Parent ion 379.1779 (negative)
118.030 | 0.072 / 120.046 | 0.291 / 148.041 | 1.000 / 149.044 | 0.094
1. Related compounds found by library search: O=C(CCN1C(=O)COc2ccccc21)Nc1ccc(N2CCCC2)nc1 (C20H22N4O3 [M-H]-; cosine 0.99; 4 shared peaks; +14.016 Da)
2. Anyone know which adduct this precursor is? [M-H]-
3. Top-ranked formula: C21H24N4O3
4. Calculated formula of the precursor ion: C21H23N4O3-
5. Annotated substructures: amide; lactam; benzene ring; pyridine; piperidine
6. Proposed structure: O=C(CCN1C(=O)COc2ccccc21)Nc1cnccc1N1CCCCC1
7. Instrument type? Bruker timsTOF Pro 2
8. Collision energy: 40 eV
9. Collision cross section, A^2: 190.1
